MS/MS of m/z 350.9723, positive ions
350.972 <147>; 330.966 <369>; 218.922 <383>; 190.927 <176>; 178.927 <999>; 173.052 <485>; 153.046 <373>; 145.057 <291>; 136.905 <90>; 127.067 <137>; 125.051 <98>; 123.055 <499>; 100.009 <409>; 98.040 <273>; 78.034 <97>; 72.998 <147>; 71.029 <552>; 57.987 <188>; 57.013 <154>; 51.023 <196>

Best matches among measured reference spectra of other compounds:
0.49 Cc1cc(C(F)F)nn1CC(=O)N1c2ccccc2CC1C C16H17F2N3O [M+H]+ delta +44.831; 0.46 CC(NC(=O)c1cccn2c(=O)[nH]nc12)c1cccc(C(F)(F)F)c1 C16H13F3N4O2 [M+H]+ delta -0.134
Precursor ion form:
[M+H]+
Candidate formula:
C10H9BrF2N4OS
Which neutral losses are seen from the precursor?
FH (hydrogen fluoride) to 330.966
Molecular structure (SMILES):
Cc1cc(C(F)F)nn1CC(=O)Nc1ncc(Br)s1
Which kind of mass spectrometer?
Orbitrap ID-X, MSn scans merged into one pseudo-MS2
CE:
NCE 20/30/40/60 merged
